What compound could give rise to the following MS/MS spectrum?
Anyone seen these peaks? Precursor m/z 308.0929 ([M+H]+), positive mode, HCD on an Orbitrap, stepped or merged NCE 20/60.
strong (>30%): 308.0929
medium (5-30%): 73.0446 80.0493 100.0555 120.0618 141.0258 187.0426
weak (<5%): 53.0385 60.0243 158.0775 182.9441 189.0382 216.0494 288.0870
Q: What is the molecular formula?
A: C11H10F5N5
Q: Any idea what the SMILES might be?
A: FC1(F)CCN(c2ccc3nnc(C(F)(F)F)n3n2)CC1
Q: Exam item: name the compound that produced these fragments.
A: 4,4-difluoro-1-[3-(trifluoromethyl)-[1,2,4]triazolo[4,3-b]pyridazin-6-yl]piperidine
